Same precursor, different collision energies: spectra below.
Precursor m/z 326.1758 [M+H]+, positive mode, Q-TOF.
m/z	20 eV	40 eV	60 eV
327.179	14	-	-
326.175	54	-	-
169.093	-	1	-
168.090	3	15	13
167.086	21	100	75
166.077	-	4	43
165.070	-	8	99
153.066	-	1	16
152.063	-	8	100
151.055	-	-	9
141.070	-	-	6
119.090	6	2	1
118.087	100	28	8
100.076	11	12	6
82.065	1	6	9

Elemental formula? C20H23NO3
Report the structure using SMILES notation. O=C(CC(c1ccccc1)c1ccccc1)N1CC(O)CC1CO
Library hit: 1-[(2S,4R)-4-hydroxy-2-(hydroxymethyl)pyrrolidin-1-yl]-3,3-diphenylpropan-1-one
